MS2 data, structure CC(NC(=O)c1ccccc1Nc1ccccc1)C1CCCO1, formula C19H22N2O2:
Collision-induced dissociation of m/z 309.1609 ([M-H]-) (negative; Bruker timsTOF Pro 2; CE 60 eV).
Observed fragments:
**s >30%** 92.0510,166.0665
**m 5-30%** 168.0831
